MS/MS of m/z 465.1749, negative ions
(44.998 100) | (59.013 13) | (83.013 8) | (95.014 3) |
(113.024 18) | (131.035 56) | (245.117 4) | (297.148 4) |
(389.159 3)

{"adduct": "[M+HCOO]-", "candidate_formulas": "C19H20N10O2 (-0.9 ppm), C16H29FN6O2S2 (-2.5 ppm), C20H30F2O5S (-3.6 ppm), C17H33N4O2PS2 (-3.7 ppm), C22H28O8 (-4.1 ppm); 81 CHNOPSFCl formulas within 5 ppm", "formula": "C22H28O8", "precursor_ion": "C23H29O10-", "class": "Lipids and lipid-like molecules / Prenol lipids", "smiles": "C=C1C(=O)OC2C=C(C)C(OC(C)=O)CC=C(C)CC(OC(=O)C(=CCO)CO)C12", "reported_from": "Schkuhria pinnata, Eupatorium cannabinum, Eupatorium glehnii, Eupatorium chinense and 7 more", "instrument": "Orbitrap ID-X", "collision_energy": "NCE 20"}
